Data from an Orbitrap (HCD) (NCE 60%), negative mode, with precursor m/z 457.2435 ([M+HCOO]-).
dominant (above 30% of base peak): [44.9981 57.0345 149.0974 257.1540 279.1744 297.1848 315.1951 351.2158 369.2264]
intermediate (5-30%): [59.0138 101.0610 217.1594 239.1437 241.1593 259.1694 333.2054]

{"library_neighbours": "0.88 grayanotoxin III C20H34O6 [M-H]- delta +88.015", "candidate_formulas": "C22H36O7 (-2.0 ppm), C26H36O2S (+4.1 ppm), C13H30F2N10O3 (-4.2 ppm), C14H28F4N10 (+4.5 ppm), C19H37FO8 (-4.7 ppm); 33 CHNOPSFCl formulas within 5 ppm", "formula": "C22H36O7", "fragments": "369.2264 C20H33O6-; 351.2158 C20H31O5-; 315.1951 C20H27O3-; 297.1848 C20H25O2-; 257.1540 C17H21O2-; 149.0974 C10H13O-; 57.0345 C3H5O-; 44.9981 CHO2-", "class": "Lipids and lipid-like molecules > Prenol lipids > Diterpenoids", "groups": "ester, alcohol", "name": "Grayanotoxin i", "smiles": "CC(=O)OC1C2CCC3C(C)(O)C4CC(O)C(C)(C)C4(O)C(O)CC13CC2(C)O", "reported_from": "Eubotryoides grayana, Rhododendron luteum and others"}
